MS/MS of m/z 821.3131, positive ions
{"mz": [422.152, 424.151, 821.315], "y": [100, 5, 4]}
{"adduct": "[2M+Na]+", "neutral_mass": "399.1617", "formula": "C21H25N3O3S", "rdbe": "11", "instrument": "Bruker timsTOF Pro 2", "collision_energy": "20/40/60 eV combined", "ccs": "276.7"}
